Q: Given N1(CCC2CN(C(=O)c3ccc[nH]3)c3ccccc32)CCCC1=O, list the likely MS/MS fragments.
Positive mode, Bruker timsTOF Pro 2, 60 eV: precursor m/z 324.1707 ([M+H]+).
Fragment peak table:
-----
70.066 [17]
91.055 [10]
94.029 [81]
98.061 [46]
106.066 [28]
117.058 [24]
118.066 [82]
129.070 [11]
130.065 [43]
131.073 [100]
144.081 [16]
146.097 [89]
-----
